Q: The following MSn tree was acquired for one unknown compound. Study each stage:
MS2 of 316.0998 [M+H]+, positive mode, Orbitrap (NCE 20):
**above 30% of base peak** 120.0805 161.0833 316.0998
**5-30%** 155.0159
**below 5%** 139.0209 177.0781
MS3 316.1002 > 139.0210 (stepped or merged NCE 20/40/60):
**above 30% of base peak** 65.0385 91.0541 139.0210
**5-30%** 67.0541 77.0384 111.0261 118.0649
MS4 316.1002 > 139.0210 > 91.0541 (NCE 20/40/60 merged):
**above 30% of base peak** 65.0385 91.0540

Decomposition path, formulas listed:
C17H18NO3S+ -(C10H11NO2)-> C7H7OS+ -(OS)-> C7H7+
formula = C17H17NO3S
smiles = Cc1ccc(S(=O)(=O)CC(=O)N2CCc3ccccc32)cc1
name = 1-(2,3-dihydro-1H-indol-1-yl)-2-[(4-methylphenyl)sulfonyl]ethanone
